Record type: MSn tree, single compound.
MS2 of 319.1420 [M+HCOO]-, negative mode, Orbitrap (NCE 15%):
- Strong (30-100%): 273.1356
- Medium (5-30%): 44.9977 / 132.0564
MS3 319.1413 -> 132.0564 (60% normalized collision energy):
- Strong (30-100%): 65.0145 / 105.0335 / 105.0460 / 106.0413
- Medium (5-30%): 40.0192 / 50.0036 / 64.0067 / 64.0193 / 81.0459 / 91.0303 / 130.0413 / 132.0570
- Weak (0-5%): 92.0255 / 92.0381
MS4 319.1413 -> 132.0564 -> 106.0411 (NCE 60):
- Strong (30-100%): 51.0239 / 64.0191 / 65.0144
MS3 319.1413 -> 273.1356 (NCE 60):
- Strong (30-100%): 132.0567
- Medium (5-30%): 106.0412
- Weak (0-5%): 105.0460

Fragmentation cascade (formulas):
C15H19N4O4- -(C8H13NO4)-> C7H6N3- -(C2H2)-> C5H4N3-
C15H19N4O4- -(CH2O2)-> C14H17N4O2-
- Predicted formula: C14H18N4O2
- Please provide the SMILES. CC1(NC(=O)Nc2ccn3ccnc3c2)CCCOC1
